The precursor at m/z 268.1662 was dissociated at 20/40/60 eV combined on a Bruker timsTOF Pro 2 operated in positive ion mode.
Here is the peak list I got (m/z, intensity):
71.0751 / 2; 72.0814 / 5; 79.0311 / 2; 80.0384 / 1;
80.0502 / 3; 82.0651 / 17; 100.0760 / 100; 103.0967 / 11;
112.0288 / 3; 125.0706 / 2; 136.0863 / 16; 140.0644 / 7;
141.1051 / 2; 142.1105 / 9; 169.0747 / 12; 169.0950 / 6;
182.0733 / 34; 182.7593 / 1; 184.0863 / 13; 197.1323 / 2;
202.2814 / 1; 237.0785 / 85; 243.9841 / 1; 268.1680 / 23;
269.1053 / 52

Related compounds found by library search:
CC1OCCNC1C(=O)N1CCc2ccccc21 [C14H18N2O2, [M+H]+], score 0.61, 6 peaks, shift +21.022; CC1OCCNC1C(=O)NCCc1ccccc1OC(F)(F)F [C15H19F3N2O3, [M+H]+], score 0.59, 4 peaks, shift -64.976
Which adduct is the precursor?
[M+H]+
Molecular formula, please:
C13H21N3O3
Main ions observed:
142.1105 C7H14N2O+, 136.0863 C7H10N3+, 100.0760 C5H10NO+, 82.0651 C5H8N+, 72.0814 C4H10N+
Loss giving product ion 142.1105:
C6H8NO2
Give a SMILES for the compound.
Cc1noc(C)c1CCNC(=O)C1NCCOC1C
